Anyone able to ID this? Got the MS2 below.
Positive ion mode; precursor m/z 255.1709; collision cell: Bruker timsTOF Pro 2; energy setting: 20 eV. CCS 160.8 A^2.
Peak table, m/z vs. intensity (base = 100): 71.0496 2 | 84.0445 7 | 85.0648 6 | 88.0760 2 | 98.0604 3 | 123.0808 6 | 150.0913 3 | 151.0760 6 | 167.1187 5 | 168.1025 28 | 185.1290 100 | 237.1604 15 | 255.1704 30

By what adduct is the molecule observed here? [M+H]+. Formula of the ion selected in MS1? C13H23N2O3+. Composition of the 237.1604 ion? C13H21N2O2+. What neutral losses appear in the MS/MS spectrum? H2O (water) to 237.1604. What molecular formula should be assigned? C13H22N2O3. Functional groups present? amide, lactam. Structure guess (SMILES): CC(C)C(=O)NC1CCC(=O)NC1C1CCCO1. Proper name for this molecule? 2-methyl-N-[(2S,3S)-6-oxo-2-(oxolan-2-yl)piperidin-3-yl]propanamide.
